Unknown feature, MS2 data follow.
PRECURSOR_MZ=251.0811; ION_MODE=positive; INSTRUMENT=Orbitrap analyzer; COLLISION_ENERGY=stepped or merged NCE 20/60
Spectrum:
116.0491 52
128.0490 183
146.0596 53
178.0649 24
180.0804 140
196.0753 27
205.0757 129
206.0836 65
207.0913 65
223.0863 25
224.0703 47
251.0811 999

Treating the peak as [M+H]+ leaves a neutral of 251.0811 - 1.0073 = 250.0738 Da.
Mass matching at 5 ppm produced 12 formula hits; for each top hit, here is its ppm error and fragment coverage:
C15H10N2O2 -1.6 ppm, 100%
C6H12FN6O2P -2.1 ppm, 100%
C7H12ClFN6O -2.8 ppm, 48%
Rather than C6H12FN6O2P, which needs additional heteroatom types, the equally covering C15H10N2O2 is selected (-1.6 ppm, RDBE 12).
Here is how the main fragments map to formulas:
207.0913 C14H11N2+, loss of carbon dioxide (CO2)
206.0836 C14H10N2+, loss of CHO2
205.0757 C14H9N2+, loss of formic acid (or H2O + CO) (CH2O2)
146.0596 C9H8NO+, loss of C6H3NO
128.0490 C9H6N+, loss of C6H5NO2
Substructure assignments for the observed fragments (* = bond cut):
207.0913 *c1cc(-c2cccnc2)nc2ccccc12
206.0836 *c1cc(-c2cccnc2)nc2ccccc12
205.0757 *c1cc(-c2cccnc2)nc2ccccc12
128.0490 *c1cc(*)c2ccccc2n1
Spectrum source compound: O=C(O)c1cc(-c2cccnc2)nc2ccccc12, C15H10N2O2.
